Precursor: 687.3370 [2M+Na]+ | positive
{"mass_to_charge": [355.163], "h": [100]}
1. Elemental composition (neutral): C18H24N2O4
2. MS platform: Bruker timsTOF Pro 2
3. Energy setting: 20 eV
4. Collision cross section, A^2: 261.0
